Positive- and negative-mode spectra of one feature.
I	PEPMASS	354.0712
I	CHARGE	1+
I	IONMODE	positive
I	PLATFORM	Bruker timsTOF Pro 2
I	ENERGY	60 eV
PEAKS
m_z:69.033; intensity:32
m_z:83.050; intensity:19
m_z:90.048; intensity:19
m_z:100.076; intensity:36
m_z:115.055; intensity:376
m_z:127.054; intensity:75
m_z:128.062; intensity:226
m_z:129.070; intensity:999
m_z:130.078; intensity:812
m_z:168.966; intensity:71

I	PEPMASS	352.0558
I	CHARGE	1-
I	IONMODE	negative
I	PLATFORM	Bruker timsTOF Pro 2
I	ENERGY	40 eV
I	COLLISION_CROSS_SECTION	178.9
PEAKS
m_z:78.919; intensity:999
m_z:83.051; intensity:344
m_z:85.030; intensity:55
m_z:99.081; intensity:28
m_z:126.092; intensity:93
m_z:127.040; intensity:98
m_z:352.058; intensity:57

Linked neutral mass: 353.0639 from 354.0712 as [M+H]+; 353.0631 from 352.0558 as [M-H]-
{"formula": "C16H20BrNO3", "fragments": "from the [M+H]+ precursor, 130.078 C10H10+, 129.070 C10H9+, 128.062 C10H8+, 127.054 C10H7+, 115.055 C9H7+", "name": "5-[2-(3-bromophenyl)pyrrolidin-1-yl]-3-methyl-5-oxopentanoic acid", "smiles": "CC(CC(=O)O)CC(=O)N1CCCC1c1cccc(Br)c1"}
